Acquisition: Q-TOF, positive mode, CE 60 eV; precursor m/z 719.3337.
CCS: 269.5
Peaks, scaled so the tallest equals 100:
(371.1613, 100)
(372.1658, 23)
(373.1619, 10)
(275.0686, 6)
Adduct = [2M+Na]+
Formula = C15H28N2O5S
Fragments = 371.1613 C15H28N2NaO5S+
